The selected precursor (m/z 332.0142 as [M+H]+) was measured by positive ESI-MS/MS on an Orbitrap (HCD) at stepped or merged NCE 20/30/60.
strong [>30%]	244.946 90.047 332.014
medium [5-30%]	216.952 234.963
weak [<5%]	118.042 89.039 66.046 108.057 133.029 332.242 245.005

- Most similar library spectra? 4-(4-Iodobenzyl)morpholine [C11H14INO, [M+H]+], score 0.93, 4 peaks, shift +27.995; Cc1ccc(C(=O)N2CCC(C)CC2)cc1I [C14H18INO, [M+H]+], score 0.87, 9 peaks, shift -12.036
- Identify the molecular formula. C12H14INO2
- Give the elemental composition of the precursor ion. C12H15INO2+
- Assign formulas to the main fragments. 244.946 C8H6IO+; 216.952 C7H6I+; 118.042 C8H6O+; 90.047 C7H6+
- Top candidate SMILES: Cc1ccc(C(=O)N2CCOCC2)cc1I
